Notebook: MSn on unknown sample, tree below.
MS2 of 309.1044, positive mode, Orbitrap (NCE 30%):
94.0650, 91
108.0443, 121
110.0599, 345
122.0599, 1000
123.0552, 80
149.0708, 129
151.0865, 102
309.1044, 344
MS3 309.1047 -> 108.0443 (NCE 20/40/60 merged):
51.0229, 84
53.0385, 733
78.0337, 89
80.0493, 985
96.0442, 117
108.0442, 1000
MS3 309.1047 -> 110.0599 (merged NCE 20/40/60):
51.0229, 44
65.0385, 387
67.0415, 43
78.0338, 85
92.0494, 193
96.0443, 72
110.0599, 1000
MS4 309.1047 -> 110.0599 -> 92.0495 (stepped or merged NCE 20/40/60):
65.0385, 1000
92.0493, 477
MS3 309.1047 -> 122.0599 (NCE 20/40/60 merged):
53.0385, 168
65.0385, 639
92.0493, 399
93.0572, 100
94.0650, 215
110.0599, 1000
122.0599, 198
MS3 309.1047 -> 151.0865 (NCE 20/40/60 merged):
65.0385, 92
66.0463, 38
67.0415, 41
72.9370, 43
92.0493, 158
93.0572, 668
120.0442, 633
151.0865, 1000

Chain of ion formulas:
C15H15F2N2O3+ -(C9H9F2NO2)-> C6H6NO+
C15H15F2N2O3+ -(C9H7F2NO2)-> C6H8NO+ -(H2O)-> C6H6N+
C15H15F2N2O3+ -(C8H7F2NO2)-> C7H8NO+
C15H15F2N2O3+ -(C7H4F2O2)-> C8H11N2O+
{"adduct": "[M+H]+", "formula": "C15H14F2N2O3", "name": "2-(3,4-DIFLUOROPHENOXY)-N-[(2-METHOXYPYRIDIN-3-YL)METHYL]ACETAMIDE", "smiles": "c1(F)ccc(OCC(=O)NCc2cccnc2OC)cc1F"}
